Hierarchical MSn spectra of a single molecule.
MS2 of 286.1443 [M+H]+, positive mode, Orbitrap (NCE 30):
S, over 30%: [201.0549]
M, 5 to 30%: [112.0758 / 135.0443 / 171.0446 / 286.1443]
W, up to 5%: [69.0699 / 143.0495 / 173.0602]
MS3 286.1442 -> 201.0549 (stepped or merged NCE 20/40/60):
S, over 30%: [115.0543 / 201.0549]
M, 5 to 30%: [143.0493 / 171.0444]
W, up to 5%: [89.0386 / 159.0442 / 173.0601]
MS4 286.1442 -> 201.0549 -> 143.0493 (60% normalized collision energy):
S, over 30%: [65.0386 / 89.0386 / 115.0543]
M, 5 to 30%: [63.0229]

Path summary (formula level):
C17H20NO3+ -(C5H11N)-> C12H9O3+ -(C2H2O2)-> C10H7O+
FORMULA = C17H19NO3
CLASS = Alkaloids and derivatives
NP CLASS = Alkaloids; Lysine alkaloids; Piperidine alkaloids
SMILES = O=C(C=CC=Cc1ccc2c(c1)OCO2)N1CCCCC1
NAME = piperine
MAIN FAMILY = Piperaceae
